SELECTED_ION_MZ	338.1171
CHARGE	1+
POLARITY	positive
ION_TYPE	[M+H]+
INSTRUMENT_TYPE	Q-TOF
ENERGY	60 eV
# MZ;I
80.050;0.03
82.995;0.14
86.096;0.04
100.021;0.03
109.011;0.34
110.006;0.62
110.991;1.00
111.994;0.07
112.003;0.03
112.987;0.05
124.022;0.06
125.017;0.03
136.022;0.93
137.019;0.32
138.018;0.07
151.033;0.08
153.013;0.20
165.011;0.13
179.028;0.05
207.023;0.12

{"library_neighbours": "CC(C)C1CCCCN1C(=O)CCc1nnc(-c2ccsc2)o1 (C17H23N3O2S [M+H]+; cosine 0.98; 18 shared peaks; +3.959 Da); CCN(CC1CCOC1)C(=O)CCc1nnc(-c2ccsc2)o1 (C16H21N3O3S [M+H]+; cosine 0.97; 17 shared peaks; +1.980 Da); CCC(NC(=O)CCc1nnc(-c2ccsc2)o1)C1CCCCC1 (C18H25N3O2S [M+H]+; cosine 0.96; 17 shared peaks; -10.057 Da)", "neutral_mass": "337.1096", "candidate_formulas": "C15H19N3O4S (+0.6 ppm), C15H16F5NO2 (-0.9 ppm), C14H17FN5O2P (-1.7 ppm), C9H22Cl2FN5O3 (+4.3 ppm), C13H22ClFN3O2P (-7.1 ppm); 67 CHNOPSFCl formulas within 10 ppm", "formula": "C15H19N3O4S", "fragments": "207.023 C9H7N2O2S+; 165.011 C7H5N2OS+; 153.013 C6H5N2OS+; 137.019 C6H5N2S+; 82.995 C4H3S+", "smiles": "CC(C)(C)C(NC(=O)CCc1nnc(-c2ccsc2)o1)C(=O)O"}
